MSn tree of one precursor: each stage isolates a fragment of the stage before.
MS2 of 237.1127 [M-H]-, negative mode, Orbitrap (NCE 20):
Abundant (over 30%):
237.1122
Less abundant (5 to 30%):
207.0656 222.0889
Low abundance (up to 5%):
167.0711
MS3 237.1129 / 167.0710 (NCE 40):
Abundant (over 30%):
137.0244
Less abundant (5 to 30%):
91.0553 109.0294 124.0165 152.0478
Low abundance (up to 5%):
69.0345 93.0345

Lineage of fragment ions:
C13H17O4-, minus C4H6O gives C9H11O3-
- Elemental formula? C13H18O4
- Can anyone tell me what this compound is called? Deoxyphomalone
- Compound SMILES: c1c(O)c(CC)c(O)c(C(=O)CCC)c1OC
- Which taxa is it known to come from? Leptosphaeria etheridgei
